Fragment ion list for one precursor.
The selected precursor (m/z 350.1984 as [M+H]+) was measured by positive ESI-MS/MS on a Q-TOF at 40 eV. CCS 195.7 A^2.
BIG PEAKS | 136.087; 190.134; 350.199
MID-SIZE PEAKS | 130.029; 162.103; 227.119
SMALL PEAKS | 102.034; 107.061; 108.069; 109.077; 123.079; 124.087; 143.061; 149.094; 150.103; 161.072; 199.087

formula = C20H23N5O
smiles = c1cc(C#N)ccc1C(=O)N(C)C1CCN(c2cc(C)nc(C)n2)CC1
